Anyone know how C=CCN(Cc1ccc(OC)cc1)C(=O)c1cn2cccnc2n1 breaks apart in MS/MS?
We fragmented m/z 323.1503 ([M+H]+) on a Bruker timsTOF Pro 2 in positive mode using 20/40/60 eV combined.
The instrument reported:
121.066	100	C8H9O+
106.042	8
77.040	7	C6H5+
78.047	5	C6H6+
265.087	2	C15H11N3O2+
